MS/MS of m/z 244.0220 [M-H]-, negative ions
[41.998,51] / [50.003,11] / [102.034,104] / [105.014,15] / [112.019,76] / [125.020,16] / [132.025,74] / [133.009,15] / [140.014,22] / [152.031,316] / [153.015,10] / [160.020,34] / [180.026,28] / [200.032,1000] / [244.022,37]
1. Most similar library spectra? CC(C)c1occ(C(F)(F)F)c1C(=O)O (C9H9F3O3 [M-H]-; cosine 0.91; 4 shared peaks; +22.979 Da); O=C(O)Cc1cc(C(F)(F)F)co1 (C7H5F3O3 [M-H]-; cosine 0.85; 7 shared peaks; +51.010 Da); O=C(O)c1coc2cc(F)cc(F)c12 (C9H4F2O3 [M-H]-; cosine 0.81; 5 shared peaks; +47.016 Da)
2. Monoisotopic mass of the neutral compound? 245.0300
3. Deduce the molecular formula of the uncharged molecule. C10H6F3NO3
4. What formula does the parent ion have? C10H5F3NO3-
5. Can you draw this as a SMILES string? Cc1cc(C(F)(F)F)c2cc(C(=O)O)oc2n1
6. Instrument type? Orbitrap ID-X
7. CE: merged NCE 15/20/60
